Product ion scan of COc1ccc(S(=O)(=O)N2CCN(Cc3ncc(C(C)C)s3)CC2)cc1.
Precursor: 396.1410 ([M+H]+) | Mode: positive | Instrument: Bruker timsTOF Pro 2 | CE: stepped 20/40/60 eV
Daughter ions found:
5-30%: 77.040 79.055 97.077 171.012
30-100%: 113.042 140.053 269.096 396.142
CCS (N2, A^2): 195.5
